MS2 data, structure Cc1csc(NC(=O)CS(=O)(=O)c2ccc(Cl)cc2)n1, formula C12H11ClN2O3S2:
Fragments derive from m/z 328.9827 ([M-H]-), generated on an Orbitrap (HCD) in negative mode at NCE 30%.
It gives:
- S [>30%]: 188.9772
- M [5-30%]: 214.9566, 125.0156, 63.9619
